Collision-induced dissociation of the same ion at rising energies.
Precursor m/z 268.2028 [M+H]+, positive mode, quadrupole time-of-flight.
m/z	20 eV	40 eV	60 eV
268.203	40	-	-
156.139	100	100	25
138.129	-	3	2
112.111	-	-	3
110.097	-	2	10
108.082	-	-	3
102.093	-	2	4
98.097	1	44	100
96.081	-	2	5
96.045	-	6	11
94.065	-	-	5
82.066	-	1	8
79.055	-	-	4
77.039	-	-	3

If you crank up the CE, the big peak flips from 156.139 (C9H18NO+) to 98.097 (C6H12N+).
{"fragments": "156.139 C9H18NO+, 98.097 C6H12N+, 96.045 C5H6NO+", "formula": "C14H25N3O2", "smiles": "Cc1cc(CNCC2CCN(CC(C)O)CC2)on1"}
